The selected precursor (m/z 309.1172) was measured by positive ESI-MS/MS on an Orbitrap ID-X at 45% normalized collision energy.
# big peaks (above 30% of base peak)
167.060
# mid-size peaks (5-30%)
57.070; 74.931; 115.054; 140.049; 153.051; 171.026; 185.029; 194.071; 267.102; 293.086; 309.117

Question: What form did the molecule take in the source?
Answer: [M+H]+
Question: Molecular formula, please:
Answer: C17H16N4S
Question: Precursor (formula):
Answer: C17H17N4S+
Question: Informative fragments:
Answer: 57.070 = butyl cation
Question: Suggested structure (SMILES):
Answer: c1cc(-c2nn3c(C(C)(C)C)nnc3s2)c2ccccc2c1
